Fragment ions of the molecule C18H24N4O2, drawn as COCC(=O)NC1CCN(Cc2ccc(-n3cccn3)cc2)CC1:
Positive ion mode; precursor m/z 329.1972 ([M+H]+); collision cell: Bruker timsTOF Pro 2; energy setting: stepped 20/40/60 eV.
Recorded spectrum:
tall: 157.0767. medium: 103.0543	128.0620	130.0656	329.1975. short: 90.0463	127.0546.
Ion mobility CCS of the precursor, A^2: 184.4
